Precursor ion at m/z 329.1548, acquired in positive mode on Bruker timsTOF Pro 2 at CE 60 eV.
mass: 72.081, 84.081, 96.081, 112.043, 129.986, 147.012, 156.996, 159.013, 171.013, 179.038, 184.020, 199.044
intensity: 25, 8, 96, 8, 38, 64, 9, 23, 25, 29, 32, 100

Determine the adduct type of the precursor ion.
[M+H]+
What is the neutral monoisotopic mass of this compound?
328.1466
Candidate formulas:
C13H21FN6OS (-1.9 ppm), C15H22ClFN4O (+2.8 ppm), C12H28N2O4S2 (-4.6 ppm); 48 CHNOPSFCl formulas within 10 ppm
Elemental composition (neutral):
C15H22ClFN4O
Identity:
2-{4-[(5-chloro-3-fluoropyridin-2-yl)amino]piperidin-1-yl}-N-propylacetamide
Enter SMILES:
CCCNC(=O)CN1CCC(Nc2ncc(Cl)cc2F)CC1
